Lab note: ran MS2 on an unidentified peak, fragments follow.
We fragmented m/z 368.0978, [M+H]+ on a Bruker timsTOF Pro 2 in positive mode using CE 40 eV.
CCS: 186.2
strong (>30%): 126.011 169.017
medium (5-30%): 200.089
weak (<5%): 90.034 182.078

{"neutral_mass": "367.0899", "precursor_ion": "C17H17ClF2N3O2+", "fragments": "200.089 C10H12F2NO+; 182.078 C10H10F2N+", "formula": "C17H16ClF2N3O2", "rdbe": "10", "groups": "urea; benzene ring; pyridine; morpholine; aryl fluoride; aryl chloride", "smiles": "O=C(NCc1ccc(Cl)cn1)N1CCOC(c2ccc(F)cc2F)C1"}
